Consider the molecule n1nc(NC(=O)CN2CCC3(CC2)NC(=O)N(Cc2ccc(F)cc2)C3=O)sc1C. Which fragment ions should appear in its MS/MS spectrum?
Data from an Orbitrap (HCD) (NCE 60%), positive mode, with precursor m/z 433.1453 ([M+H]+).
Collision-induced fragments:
290.1303 100
109.0448 49
70.0651 24
194.0925 8
116.0277 3
